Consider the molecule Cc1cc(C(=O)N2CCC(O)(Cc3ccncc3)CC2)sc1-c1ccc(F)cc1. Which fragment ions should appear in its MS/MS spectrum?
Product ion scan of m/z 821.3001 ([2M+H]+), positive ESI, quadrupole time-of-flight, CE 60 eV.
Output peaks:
	219.027/100
	393.143/76
	94.065/34
	158.097/12
